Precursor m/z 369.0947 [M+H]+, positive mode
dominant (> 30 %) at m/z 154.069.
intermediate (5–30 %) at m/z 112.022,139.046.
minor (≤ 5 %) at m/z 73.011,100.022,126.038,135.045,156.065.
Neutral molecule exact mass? 368.0864. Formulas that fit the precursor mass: C16H20N2O4S2 (+2.6 ppm), C13H18F2N2O6S (+5.6 ppm), C17H16F3N2O2P (-7.4 ppm), C13H19Cl2F5N2 (+7.8 ppm), C9H12F4N10S (-7.9 ppm); 150 CHNOPSFCl formulas within 10 ppm. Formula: C16H20N2O4S2. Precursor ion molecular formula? C16H21N2O4S2+. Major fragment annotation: 154.069 C8H12NS+; 139.046 C7H9NS+; 135.045 C8H7O2+. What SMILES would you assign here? CCC(C)(NS(=O)(=O)Cc1cccc(C(=O)O)c1)c1nc(C)cs1. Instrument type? Bruker timsTOF Pro 2. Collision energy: 40 eV. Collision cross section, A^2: 177.6.
